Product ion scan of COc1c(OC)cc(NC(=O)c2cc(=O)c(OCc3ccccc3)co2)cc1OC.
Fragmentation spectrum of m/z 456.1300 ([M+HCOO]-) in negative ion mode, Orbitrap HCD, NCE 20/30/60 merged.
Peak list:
{82.0054 57 <C4H2O2->, 110.0003 76 <C5H2O3->, 201.0548 90 <C12H9O3->, 246.0048 11, 289.0216 10, 319.0696 14 <C15H13NO7->, 395.1011 8 <C21H17NO7->, 410.1236 100 <C22H20NO7->}
